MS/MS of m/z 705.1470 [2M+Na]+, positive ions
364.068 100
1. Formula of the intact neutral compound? C15H11F4N3O2
2. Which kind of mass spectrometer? Bruker timsTOF Pro 2
3. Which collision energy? stepped 20/40/60 eV
4. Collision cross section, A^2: 232.4
